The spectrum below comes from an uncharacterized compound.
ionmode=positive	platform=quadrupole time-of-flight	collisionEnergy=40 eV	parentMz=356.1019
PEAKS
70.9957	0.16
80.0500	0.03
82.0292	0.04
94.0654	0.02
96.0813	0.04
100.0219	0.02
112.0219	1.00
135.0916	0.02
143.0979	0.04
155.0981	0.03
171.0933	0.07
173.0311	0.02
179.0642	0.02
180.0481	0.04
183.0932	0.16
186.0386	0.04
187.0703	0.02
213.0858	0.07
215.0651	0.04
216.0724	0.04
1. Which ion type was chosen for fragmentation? [M+H]+
2. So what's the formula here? C14H18FN5OS2
3. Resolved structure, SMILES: Cc1nc(CN2CC(F)CC2CN(C)C(=O)c2cnns2)cs1
